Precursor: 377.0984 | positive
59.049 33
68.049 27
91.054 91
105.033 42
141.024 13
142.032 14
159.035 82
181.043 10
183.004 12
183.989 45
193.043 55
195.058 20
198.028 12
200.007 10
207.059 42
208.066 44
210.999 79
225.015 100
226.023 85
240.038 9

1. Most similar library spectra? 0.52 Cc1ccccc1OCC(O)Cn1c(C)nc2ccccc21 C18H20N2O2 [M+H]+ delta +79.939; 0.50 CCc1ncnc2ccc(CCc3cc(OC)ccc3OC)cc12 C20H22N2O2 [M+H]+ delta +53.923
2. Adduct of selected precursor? [M+H]+
3. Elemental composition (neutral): C18H20N2O3S2
4. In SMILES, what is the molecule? COCCn1c(SCC(=O)c2ccccc2)nc2c(c1=O)SC(C)C2
5. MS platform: Orbitrap ID-X
6. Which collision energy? NCE 60
